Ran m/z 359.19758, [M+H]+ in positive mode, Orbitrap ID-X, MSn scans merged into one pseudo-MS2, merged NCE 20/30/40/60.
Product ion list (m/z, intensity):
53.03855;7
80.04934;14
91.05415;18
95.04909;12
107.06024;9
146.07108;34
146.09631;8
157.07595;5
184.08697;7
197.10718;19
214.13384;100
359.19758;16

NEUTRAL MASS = 358.1906
PRECURSOR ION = C21H23N6+
FRAGMENTS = 214.13384 C13H16N3+; 197.10718 C13H13N2+; 146.07108 C8H8N3+
FORMULA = C21H22N6
RDBE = 14
GROUPS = benzene ring; pyrazole
SMILES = CCc1c(NCc2ncnn2-c2ccccc2)cnn1-c1ccccc1C
